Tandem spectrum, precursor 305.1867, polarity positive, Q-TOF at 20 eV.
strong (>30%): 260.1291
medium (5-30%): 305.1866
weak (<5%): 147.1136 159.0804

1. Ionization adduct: [M+H]+
2. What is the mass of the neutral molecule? 304.1787
3. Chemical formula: C17H24N2O3
4. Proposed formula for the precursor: C17H25N2O3+
5. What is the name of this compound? 2-{N-[2-(dimethylamino)ethyl]-1-[2-(2-methylphenyl)cyclopropyl]formamido}acetic acid
6. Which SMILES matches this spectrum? C(=O)(C1CC1c1ccccc1C)N(CCN(C)C)CC(=O)O
